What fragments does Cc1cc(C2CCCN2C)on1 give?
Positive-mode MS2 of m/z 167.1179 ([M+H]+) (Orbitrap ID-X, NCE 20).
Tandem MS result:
| mass | Rel. Int. |
| :--- | :--- |
| 44.0494 | 7 |
| 67.0540 | 19 |
| 82.0285 | 11 |
| 84.0806 | 77 |
| 95.0489 | 11 |
| 108.0806 | 8 |
| 124.0756 | 8 |
| 167.1182 | 100 |
